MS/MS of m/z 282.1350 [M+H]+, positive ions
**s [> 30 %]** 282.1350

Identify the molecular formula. C15H15N5O
Instrument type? Orbitrap ID-X
Energy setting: NCE 20
